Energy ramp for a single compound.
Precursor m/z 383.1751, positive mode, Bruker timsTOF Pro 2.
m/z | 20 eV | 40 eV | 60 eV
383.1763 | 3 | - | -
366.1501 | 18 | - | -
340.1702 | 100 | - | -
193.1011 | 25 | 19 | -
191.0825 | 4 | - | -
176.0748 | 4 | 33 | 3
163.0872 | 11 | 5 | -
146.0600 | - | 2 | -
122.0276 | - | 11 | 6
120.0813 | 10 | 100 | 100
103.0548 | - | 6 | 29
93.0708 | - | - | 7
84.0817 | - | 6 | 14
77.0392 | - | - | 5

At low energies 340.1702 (C16H26N3O3S+) dominates the spectrum; 120.0813 (C8H10N+) does so at high energies.
Adduct: [M+H]+
Fragments: 366.1501 C17H24N3O4S+, 340.1702 C16H26N3O3S+, 176.0748 C7H14NO2S+, 163.0872 C9H11N2O+, 122.0276 C3H8NO2S+, 120.0813 C8H10N+, 103.0548 C8H7+, 84.0817 C5H10N+
Formula: C17H26N4O4S
Name: 2-(carbamoylamino)-N-[1-(ethanesulfonyl)piperidin-4-yl]-3-phenylpropanamide
Smiles: CCS(=O)(=O)N1CCC(NC(=O)C(Cc2ccccc2)NC(N)=O)CC1
